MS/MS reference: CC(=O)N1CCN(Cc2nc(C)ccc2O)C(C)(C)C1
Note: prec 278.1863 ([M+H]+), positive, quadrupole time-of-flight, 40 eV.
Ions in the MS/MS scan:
minor [up to 5%]: 81.070; 157.134. moderate [5 to 30%]: 86.060; 94.065; 98.097; 139.123. major [over 30%]: 122.060; 140.107.
